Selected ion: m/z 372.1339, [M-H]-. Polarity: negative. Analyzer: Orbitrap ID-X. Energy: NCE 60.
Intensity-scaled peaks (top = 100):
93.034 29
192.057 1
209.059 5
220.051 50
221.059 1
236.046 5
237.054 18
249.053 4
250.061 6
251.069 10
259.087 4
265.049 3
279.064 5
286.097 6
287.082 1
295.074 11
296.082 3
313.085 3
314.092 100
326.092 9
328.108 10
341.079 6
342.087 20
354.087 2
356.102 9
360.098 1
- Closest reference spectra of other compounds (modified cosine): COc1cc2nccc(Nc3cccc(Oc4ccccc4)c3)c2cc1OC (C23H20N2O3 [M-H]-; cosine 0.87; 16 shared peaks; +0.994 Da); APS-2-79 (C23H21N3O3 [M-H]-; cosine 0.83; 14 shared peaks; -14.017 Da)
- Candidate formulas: C14H26ClF2N3O2S (+2.5 ppm), C22H19N3O3 (-3.9 ppm), C13H21FN7O3P (-4.2 ppm), C15H24F4NO3P (-4.9 ppm); 45 CHNOPSFCl formulas within 5 ppm
- So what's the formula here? C22H19N3O3
- Which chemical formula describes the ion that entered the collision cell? C22H18N3O3-
- Class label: Diphenylethers
- Connectivity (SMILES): COc1cc2ncnc(Nc3ccc(Oc4ccccc4)cc3)c2cc1OC
